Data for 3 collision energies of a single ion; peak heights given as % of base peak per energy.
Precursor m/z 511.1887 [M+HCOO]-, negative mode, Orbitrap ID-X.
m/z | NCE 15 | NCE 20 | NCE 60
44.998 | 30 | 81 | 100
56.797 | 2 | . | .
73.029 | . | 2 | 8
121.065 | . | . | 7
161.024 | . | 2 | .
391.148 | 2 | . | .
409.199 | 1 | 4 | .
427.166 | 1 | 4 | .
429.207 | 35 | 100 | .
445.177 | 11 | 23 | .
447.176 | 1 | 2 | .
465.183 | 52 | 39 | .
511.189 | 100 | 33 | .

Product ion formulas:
465.183 C25H31ClFO5-, 445.177 C25H30ClO5-, 429.207 C25H30FO5-, 44.998 CHO2-
Elemental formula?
C25H32ClFO5
Report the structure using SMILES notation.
CCC(=O)OC1(C(=O)CCl)C(C)CC2C3CCC4=CC(=O)C=CC4(C)C3(F)C(O)CC21C
Identify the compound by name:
Clobetasol propionate
